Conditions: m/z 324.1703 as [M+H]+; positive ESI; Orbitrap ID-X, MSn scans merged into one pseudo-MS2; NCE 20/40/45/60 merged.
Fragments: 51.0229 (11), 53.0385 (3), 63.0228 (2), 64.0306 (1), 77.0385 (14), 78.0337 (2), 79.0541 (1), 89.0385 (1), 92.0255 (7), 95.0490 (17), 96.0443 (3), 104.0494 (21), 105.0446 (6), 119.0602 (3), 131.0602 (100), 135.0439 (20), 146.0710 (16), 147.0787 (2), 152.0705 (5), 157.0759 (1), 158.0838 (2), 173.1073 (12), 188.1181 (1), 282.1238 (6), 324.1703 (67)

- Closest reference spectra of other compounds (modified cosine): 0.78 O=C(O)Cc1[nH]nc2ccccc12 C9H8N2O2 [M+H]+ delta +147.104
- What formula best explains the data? C19H21N3O2
- Signature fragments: 135.0439 = methylenedioxybenzyl or methoxybenzoyl, 77.0385 = phenyl
- Top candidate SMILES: COc1ccccc1C(=O)NCc1ccc2c(c1)ncn2C(C)C
- Which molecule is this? 2-METHOXY-N-{[1-(PROPAN-2-YL)-1H-1,3-BENZODIAZOL-5-YL]METHYL}BENZAMIDE
